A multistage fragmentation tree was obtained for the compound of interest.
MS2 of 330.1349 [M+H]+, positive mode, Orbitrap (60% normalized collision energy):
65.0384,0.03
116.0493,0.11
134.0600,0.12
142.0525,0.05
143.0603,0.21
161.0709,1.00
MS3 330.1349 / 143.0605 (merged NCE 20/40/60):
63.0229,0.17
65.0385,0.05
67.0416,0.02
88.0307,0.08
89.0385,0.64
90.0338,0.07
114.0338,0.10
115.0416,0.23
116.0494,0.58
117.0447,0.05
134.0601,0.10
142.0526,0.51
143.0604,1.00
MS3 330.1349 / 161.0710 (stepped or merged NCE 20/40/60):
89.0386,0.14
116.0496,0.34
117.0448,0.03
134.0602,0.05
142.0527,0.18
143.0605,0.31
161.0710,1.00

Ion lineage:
C19H16N5O+, minus C10H9N3O gives C9H7N2+
Formula	C19H15N5O
Smiles	O=C(c1cc(-n2cccc2)ccn1)N1CCn2c1nc1ccccc12
